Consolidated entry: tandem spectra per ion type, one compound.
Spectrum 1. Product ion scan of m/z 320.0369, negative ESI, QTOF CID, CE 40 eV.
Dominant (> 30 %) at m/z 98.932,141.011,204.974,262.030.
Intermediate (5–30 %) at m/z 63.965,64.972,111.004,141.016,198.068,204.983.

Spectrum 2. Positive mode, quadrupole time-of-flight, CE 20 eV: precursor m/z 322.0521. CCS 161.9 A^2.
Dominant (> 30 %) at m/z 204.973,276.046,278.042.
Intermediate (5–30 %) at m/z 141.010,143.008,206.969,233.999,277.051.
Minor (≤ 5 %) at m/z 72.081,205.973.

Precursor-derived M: 321.0442 from 320.0369 as [M-H]-; 321.0448 from 322.0521 as [M+H]+.
{"formula": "C12H16ClNO5S", "fragments": "from the [M+H]+ precursor, 276.046 C11H15ClNO3S+; 233.999 C8H9ClNO3S+; 204.973 C7H6ClO3S+; 141.010 C7H6ClO+; 72.081 C4H10N+", "smiles": "CCCN(CC(=O)O)S(=O)(=O)c1cc(OC)ccc1Cl"}
